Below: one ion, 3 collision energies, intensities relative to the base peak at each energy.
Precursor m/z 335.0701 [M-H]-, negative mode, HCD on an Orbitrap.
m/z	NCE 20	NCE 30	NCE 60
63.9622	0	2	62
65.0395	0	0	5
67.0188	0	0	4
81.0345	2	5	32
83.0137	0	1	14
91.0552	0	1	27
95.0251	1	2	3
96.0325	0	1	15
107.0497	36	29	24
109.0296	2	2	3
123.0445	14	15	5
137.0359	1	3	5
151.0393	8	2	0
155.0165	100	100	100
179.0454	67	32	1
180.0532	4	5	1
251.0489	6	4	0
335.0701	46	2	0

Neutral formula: C15H16N2O5S. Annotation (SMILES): CC(=O)c1c(NNS(=O)(=O)c2ccc(C)cc2)oc(C)cc1=O.
